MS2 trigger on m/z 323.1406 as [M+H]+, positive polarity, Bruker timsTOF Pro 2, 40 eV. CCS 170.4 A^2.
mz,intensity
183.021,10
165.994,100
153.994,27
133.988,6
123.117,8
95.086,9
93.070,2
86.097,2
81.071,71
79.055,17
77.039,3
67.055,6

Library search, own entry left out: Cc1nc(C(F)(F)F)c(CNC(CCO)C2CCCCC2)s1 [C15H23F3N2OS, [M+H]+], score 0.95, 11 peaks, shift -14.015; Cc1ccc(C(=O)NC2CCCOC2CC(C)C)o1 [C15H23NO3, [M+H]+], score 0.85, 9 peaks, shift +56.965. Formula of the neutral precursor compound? C14H21F3N2OS. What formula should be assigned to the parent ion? C14H22F3N2OS+. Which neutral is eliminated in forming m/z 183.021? C9H16O. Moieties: alcohol, secondary amine, thiazole, trifluoromethyl. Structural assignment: C(NCc1nc(C(F)(F)F)cs1)(C(C)C)C1(CO)CCC1.
